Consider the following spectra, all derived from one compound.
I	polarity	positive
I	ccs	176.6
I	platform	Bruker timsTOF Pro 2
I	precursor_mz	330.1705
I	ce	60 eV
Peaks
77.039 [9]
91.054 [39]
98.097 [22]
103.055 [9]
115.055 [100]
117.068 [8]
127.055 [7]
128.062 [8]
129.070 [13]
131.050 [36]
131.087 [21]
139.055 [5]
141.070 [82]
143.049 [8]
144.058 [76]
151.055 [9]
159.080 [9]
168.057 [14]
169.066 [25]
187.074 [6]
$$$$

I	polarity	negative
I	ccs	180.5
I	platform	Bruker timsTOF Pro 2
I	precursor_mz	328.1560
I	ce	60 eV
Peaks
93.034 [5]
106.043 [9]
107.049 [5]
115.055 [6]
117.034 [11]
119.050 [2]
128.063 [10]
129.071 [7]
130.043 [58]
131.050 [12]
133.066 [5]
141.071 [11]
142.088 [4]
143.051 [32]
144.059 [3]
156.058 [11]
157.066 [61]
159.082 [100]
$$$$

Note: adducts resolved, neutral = 329.1632 from 330.1705 as [M+H]+, 329.1633 from 328.1560 as [M-H]-.
{"formula": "C19H23NO4", "fragments": "from the [M+H]+ precursor, 144.058 C10H8O+; 141.070 C11H9+; 131.050 C9H7O+; 115.055 C9H7+; 91.054 C7H7+", "smiles": "C1CC2(CC2C(=O)N2CC(C)C(C)(C(=O)O)C2)c2ccccc2O1"}
